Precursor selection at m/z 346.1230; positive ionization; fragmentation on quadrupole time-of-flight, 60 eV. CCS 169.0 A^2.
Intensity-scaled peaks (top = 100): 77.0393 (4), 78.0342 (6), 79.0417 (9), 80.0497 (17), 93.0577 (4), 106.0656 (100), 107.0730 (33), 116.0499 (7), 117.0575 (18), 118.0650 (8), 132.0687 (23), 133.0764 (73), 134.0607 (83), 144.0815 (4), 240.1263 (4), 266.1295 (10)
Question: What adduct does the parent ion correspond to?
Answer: [M+H]+
Question: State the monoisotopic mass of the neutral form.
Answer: 345.1147
Question: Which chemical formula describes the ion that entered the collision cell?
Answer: C17H20N3O3S+
Question: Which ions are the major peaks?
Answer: 134.0607 C8H8NO+; 133.0764 C8H9N2+; 132.0687 C8H8N2+; 107.0730 C7H9N+; 106.0656 C7H8N+
Question: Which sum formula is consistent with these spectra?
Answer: C17H19N3O3S
Question: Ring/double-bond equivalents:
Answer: 10
Question: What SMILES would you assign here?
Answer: CC(C(=O)Nc1cccc2c1CCN2S(C)(=O)=O)c1cccnc1
